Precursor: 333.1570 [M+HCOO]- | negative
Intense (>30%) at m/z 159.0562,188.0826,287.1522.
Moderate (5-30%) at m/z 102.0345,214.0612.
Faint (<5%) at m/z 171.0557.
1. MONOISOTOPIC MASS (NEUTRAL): 288.1586
2. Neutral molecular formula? C15H20N4O2
3. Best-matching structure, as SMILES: Cn1c(CNC(=O)NC(C)(C)C)nc2ccccc2c1=O
4. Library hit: 3-tert-butyl-1-[(3-methyl-4-oxo-3,4-dihydroquinazolin-2-yl)methyl]urea
5. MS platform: Bruker timsTOF Pro 2
6. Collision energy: stepped 20/40/60 eV
7. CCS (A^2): 182.1
